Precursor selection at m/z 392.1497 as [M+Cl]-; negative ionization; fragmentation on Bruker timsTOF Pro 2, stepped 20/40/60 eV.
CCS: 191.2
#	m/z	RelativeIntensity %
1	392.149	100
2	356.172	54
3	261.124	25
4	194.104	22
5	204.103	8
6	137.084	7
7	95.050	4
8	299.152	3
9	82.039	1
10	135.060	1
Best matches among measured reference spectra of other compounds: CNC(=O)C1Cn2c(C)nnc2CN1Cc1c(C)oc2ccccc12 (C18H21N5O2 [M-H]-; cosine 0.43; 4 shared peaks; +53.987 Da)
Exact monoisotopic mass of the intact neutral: 357.1801
What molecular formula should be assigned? C18H23N5O3
Peak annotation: 356.172 C18H22N5O3-, 261.124 C14H17N2O3-, 194.104 C8H12N5O-
In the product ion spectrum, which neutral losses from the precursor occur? ClH (hydrogen chloride) to 356.172
2D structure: CNC(=O)C1Cn2c(C)nnc2CN1C(=O)CCc1cccc(OC)c1
